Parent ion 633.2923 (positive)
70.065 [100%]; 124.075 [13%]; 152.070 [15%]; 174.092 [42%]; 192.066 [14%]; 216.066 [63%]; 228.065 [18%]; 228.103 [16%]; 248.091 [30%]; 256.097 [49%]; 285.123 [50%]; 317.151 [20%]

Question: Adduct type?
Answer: [2M+H]+
Question: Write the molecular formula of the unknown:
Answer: C17H20N2O4
Question: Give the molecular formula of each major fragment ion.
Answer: 285.123 C16H17N2O3+; 256.097 C15H14NO3+; 216.066 C12H10NO3+; 174.092 C11H12NO+; 70.065 C4H8N+
Question: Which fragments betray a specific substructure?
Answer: 70.065 = pyrrolinium (proline/pyrrolidine immonium)
Question: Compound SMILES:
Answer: COC(=O)c1ccc(C)c(NC(=O)C2CC(=O)N(C3CC3)C2)c1
Question: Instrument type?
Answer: Bruker timsTOF Pro 2
Question: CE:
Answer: 60 eV
Question: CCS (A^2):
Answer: 245.3
